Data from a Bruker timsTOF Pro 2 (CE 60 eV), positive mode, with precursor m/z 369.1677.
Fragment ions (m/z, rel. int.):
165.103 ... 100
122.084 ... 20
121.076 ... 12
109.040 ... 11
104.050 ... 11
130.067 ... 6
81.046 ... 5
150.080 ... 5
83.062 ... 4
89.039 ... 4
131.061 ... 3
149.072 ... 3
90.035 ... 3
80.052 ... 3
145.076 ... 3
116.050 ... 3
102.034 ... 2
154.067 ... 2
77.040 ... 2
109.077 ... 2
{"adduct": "[M+H]+", "formula": "C18H20N6O3", "smiles": "C(=O)(O)c1cn(-c2cccc(NC(=O)c3cc(C(C)(C)C)nn3C)c2)nn1", "name": "1-[3-(3-tert-butyl-1-methyl-1H-pyrazole-5-amido)phenyl]-1H-1,2,3-triazole-4-carboxylic acid"}
